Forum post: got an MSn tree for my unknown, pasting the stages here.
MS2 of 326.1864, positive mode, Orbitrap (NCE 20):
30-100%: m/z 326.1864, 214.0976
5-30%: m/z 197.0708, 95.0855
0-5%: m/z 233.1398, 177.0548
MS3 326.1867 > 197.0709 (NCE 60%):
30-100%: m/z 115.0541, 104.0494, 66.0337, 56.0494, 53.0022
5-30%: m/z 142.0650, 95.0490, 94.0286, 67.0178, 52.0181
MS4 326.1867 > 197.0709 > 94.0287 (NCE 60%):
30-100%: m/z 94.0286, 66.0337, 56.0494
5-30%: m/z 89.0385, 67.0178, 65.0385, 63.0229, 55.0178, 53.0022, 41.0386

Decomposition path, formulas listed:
C19H24N3O2+ -(C7H15NO)-> C12H9N2O+
- PRECURSOR_TYPE: [M+H]+
- State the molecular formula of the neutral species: C19H23N3O2
- Structure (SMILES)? Cc1nc(-c2ccccc2)ncc1C(=O)NC1CCC(CO)CC1
